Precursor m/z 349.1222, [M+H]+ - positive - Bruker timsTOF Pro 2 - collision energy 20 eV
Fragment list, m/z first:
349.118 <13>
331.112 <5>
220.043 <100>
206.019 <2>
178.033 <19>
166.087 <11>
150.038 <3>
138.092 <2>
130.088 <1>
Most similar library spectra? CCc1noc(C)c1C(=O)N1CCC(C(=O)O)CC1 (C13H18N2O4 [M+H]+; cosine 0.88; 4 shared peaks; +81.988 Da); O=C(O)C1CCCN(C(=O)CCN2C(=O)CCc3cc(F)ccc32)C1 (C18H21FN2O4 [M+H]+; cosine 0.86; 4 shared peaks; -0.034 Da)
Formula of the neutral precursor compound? C17H20N2O4S
What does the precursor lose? H2O (water) to 331.112
Moieties: carboxylic acid; amide; lactam; thioether; benzene ring; piperidine
Structure, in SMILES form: C(=O)(CCN1C(=O)CSc2ccccc21)N1CCCCC1C(=O)O
Library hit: 1-[3-(3-oxo-3,4-dihydro-2H-1,4-benzothiazin-4-yl)propanoyl]piperidine-2-carboxylic acid
